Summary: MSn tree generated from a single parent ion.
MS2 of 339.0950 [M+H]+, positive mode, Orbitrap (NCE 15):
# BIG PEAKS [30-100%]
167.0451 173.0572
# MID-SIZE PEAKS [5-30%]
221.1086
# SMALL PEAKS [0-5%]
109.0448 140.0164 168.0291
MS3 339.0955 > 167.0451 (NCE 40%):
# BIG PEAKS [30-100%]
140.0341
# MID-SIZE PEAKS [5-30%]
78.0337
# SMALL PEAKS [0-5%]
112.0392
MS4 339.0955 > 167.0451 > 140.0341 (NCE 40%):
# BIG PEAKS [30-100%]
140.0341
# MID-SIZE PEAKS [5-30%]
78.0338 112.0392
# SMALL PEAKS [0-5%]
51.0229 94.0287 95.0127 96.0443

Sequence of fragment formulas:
C16H14F3N2O3+ -(C9H7F3)-> C7H7N2O3+ -(CHN)-> C6H6NO3+
FORMULA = C16H13F3N2O3
SMILES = c1(C(CC(F)(F)F)NC(=O)c2ccc(C(=O)O)cn2)ccccc1
